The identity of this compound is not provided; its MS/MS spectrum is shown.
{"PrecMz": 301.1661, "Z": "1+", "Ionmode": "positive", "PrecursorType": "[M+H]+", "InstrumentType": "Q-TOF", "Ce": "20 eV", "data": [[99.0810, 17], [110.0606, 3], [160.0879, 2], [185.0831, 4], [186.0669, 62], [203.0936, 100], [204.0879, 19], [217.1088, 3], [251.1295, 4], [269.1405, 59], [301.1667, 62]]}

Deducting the [M+H]+ adduct from the precursor gives 301.1661 - 1.0073 = 300.1588 Da.
Candidates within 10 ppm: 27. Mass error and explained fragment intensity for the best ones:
C8H22ClFN8O -0.3 ppm, 88%
C16H20N4O2 +0.7 ppm, 92%
C9H17FN10O +5.8 ppm, 70%
On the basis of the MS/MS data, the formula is C16H20N4O2 (+0.7 ppm; 9 rings and double bonds).
Formulas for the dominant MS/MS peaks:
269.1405 C15H17N4O+, loss of methanol (CH4O)
251.1295 C15H15N4+, loss of CH6O2
203.0936 C10H11N4O+, loss of C6H10O
186.0669 C10H8N3O+, loss of C6H13NO
185.0831 C10H9N4+, loss of C6H12O2
110.0606 C6H8NO+, loss of C10H13N3O
99.0810 C6H11O+, loss of C10H10N4O
Portions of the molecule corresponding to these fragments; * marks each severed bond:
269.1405 *CC1(NC(=O)c2nc(C)n(-c3ccccc3)n2)CCC1
203.0936 *NC(=O)c1nc(C)n(-c2ccccc2)n1
186.0669 *C(=O)c1nc(C)n(-c2ccccc2)n1
110.0606 *CC1(NC(*)=O)CCC1
With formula C16H20N4O2, the structure that explains the spectrum is COCC1(NC(=O)c2nc(C)n(-c3ccccc3)n2)CCC1.
